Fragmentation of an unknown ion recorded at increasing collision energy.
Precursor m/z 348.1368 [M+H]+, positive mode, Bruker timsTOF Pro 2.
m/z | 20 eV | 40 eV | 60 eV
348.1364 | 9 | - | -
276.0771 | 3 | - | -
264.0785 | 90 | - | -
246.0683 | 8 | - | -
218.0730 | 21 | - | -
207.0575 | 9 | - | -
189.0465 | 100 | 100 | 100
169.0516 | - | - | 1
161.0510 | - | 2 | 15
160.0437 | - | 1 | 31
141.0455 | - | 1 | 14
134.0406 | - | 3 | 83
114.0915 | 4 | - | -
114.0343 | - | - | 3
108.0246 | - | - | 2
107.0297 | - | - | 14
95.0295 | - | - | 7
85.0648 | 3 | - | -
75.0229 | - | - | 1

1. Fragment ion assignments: 264.0785 C12H11FN3O3+; 218.0730 C11H9FN3O+; 189.0465 C10H6FN2O+; 161.0510 C9H6FN2+; 160.0437 C9H5FN2+
2. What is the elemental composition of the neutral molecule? C17H18FN3O4
3. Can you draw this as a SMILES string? O=C(O)CN(C(=O)c1ccn(-c2ccc(F)cc2)n1)C1CCOCC1
